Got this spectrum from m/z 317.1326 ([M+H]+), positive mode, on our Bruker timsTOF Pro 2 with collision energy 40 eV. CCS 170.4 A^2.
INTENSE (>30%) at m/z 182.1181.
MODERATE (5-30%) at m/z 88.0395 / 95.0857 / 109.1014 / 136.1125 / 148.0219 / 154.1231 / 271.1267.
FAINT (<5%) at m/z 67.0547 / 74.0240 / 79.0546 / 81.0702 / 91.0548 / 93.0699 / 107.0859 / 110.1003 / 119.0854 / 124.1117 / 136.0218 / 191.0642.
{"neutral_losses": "CH2O2 (formic acid (or H2O + CO)) to 271.1267", "formula": "C17H20N2O2S", "smiles": "c12ccccc1nc(CN1C(C(=O)O)CC3CCCCC31)s2"}
